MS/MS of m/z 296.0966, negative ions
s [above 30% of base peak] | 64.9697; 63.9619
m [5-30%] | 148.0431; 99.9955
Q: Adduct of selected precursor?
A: [M-H]-
Q: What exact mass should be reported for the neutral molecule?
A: 297.1035
Q: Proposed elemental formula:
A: C14H19NO4S
Q: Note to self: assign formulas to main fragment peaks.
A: 148.0431 C5H10NO2S-, 64.9697 HO2S-, 63.9619 O2S-
Q: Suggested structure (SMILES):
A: Cc1c(C)cc(C(=O)O)cc1S(=O)(=O)NC(C)CC=C
Q: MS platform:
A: Orbitrap ID-X
Q: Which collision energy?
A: 60% (normalized)
